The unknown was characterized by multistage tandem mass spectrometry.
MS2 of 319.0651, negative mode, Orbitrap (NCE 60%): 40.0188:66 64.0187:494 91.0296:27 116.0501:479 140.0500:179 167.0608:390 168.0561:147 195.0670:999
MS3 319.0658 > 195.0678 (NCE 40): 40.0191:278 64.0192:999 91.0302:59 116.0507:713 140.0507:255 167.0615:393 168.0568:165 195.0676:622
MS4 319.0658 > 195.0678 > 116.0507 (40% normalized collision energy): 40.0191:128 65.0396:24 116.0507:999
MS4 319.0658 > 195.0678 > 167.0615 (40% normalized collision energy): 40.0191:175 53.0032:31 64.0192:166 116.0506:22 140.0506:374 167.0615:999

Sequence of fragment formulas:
C17H11N4OS- -(C6H4OS)-> C11H7N4- -(N2)-> C11H7N2-
adduct	[M-H]-
formula	C17H12N4OS
smiles	Oc1ccc(Sc2ccc3nnc(-c4ccccc4)n3n2)cc1
